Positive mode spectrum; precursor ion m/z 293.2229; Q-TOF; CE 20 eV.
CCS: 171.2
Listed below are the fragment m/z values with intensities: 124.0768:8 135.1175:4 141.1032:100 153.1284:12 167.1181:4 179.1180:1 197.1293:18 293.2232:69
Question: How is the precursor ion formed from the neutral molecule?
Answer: [M+H]+
Question: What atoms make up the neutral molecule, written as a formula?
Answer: C17H28N2O2
Question: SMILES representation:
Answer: O=C(NC1CCOC2(CCCCC2)C1)N1CC2CCC1C2
Question: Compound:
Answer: N-{1-oxaspiro[5.5]undecan-4-yl}-2-azabicyclo[2.2.1]heptane-2-carboxamide
